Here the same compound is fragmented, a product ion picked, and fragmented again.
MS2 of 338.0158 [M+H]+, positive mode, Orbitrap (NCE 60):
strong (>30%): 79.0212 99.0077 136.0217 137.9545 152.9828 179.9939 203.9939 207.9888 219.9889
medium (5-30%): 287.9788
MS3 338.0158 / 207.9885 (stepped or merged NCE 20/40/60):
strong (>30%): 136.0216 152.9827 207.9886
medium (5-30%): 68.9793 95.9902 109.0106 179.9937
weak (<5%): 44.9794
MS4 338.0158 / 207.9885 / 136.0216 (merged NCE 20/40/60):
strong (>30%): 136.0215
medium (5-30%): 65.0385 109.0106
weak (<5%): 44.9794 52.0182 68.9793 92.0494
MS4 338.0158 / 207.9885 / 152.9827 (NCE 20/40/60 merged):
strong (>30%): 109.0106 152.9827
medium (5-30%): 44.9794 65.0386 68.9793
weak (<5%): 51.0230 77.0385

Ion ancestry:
C14H12NO5S2+, minus C5H6O4 gives C9H6NOS2+, minus C2HNO gives C7H5S2+
1. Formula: C14H11NO5S2
2. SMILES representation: COC(=O)c1sc(-c2cccs2)cc1NC(=O)C=CC(=O)O
